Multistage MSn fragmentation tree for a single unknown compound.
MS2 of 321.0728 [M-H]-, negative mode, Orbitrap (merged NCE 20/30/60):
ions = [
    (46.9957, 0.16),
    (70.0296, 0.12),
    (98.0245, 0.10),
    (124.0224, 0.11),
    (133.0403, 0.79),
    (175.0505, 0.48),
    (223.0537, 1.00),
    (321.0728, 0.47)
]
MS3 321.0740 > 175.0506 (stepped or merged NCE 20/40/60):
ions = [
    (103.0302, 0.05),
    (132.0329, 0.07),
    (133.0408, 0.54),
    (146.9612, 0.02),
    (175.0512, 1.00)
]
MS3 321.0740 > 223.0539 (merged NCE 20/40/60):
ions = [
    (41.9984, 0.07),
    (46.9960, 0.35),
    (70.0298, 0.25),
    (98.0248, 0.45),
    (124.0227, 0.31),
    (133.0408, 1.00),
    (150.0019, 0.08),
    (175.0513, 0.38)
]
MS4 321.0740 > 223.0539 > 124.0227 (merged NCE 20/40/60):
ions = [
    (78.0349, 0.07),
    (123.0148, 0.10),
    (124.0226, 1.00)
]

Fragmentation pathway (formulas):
C15H17N2O2S2- -(C6H10S2)-> C9H7N2O2-
C15H17N2O2S2- -(C5H6S)-> C10H11N2O2S- -(C4H5NO2)-> C6H6NS-
formula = C15H18N2O2S2
smiles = CSc1ncccc1C(=O)NCC(C)(O)Cc1ccsc1
